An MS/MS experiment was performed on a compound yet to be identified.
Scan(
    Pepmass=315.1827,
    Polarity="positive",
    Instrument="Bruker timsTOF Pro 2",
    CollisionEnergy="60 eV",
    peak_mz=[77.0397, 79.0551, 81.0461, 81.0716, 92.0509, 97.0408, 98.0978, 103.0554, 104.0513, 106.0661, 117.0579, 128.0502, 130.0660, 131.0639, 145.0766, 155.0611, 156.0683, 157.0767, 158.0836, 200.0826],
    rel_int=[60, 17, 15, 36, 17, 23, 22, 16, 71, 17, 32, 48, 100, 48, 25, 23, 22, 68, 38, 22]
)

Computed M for [M+H]+: 315.1827 - 1.0073 = 314.1754
Candidates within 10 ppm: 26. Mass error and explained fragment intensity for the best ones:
C17H22N4O2 +3.7 ppm, 93%
C10H19FN10O +8.6 ppm, 81%
C22H22N2 -9.2 ppm, 87%
Unlike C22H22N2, C17H22N4O2 can explain m/z 97.0408, namely as C4H5N2O+.
Scoring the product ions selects C17H22N4O2 (mass error +3.7 ppm, RDBE 9).
Fragment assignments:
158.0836 C10H10N2+, loss of C7H13N2O2
157.0767 C10H9N2+, loss of C7H14N2O2
128.0502 C9H6N+, loss of C8H17N3O2
104.0513 C7H6N+, loss of C10H17N3O2
77.0397 C6H5+, loss of C11H18N4O2; phenyl
The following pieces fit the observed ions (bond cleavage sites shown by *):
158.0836 *c1cn(-c2ccccc2)nc1C
157.0767 *c1cn(-c2ccccc2)nc1C
77.0397 *c1ccccc1
The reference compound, c1(NC(=O)NC2CCCCC2O)cn(-c2ccccc2)nc1C, has the formula C17H22N4O2.
